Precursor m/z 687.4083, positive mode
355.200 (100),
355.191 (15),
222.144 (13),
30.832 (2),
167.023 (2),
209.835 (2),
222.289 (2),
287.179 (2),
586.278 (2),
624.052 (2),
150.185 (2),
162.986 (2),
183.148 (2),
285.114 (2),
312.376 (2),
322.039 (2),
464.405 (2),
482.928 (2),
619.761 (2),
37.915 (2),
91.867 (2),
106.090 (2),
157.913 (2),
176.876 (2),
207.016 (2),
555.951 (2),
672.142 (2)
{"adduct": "[2M+Na]+", "formula": "C19H28N2O3", "precursor_ion": "C38H56N4NaO6+", "groups": "amide, alcohol, primary amine, benzene ring, piperidine", "smiles": "CCOC1CC(O)C12CCN(C(=O)C(N)Cc1ccccc1)CC2", "instrument": "Bruker timsTOF Pro 2", "collision_energy": "60 eV", "ccs": "273.1"}
